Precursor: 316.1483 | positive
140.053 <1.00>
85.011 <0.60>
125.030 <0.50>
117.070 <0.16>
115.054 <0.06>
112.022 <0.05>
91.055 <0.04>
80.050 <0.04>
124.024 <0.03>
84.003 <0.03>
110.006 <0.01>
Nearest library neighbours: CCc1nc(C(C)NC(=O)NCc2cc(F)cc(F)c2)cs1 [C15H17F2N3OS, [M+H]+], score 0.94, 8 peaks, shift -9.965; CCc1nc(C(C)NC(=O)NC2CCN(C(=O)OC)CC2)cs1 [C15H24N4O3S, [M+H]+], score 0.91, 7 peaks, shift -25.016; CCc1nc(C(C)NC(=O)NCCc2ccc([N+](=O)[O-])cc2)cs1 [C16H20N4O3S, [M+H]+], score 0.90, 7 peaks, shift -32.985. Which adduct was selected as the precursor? [M+H]+. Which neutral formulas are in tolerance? C12H24F2NO4P (-0.2 ppm), C17H21N3OS (+1.6 ppm), C14H19F6N (-3.6 ppm), C15H26NO2PS (-3.7 ppm), C22H18FN (-4.1 ppm); 34 CHNOPSFCl formulas within 10 ppm. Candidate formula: C17H21N3OS. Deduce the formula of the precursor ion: C17H22N3OS+. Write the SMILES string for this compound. s1cc(C(C)NC(=O)NC2Cc3ccccc3C2)nc1CC. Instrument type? Bruker timsTOF Pro 2. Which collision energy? 60 eV. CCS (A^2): 178.8.
